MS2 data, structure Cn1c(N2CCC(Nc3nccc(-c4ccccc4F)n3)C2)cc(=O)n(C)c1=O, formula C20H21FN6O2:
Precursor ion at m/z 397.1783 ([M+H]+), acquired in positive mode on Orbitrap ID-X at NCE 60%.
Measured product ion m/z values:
above 30% of base peak: m/z 190.0776 [C10H9FN3+]; 214.0777 [C12H9FN3+]; 242.1091 [C14H13FN3+]
5-30%: m/z 69.0447; 70.0651 [C4H8N+]; 82.0287; 94.0652; 95.0604 [C5H7N2+]; 151.0867; 191.0616; 208.1083 [C10H14N3O2+]; 285.1151
